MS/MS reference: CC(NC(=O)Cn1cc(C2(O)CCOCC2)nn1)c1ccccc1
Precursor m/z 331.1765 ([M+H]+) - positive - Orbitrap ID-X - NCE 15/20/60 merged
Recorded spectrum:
strong (>30%): 105.070 181.097
medium (5-30%): 58.029 79.054 95.049 103.054 117.070 153.102 255.149 285.160
weak (<5%): 91.054 94.065 106.065 138.091 151.086 162.091
